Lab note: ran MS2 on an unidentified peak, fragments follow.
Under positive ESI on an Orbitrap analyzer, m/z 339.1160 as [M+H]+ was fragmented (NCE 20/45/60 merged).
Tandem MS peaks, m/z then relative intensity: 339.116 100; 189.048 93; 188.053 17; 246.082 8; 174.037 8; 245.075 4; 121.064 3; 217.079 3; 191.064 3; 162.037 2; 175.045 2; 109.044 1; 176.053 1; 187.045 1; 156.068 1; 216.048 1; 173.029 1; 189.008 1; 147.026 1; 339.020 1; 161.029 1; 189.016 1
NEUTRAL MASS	338.1089
PRECURSOR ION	C19H19N2O2S+
FRAGMENTS	246.082 C13H14N2OS+, 245.075 C13H13N2OS+, 189.048 C10H9N2S+, 174.037 C10H8NS+, 121.064 C8H9O+
FORMULA	C19H18N2O2S
RDBE	12
GROUPS	amide; benzene ring; pyridine; thiophene
SMILES	CC(Oc1ccccc1)C(=O)NCc1cncc(-c2cccs2)c1
